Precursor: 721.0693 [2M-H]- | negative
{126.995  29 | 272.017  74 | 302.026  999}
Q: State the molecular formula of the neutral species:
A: C14H16ClNO6S
Q: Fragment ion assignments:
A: 302.026 C12H13ClNO4S-
Q: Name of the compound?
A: 2-(2-chloro-4-{[(5,6-dihydro-2H-pyran-3-yl)methyl]sulfamoyl}phenoxy)acetic acid
Q: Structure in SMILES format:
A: O1CCC=C(CNS(=O)(=O)c2ccc(OCC(=O)O)c(Cl)c2)C1
Q: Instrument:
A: Bruker timsTOF Pro 2
Q: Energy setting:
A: 60 eV
Q: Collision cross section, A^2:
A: 240.8
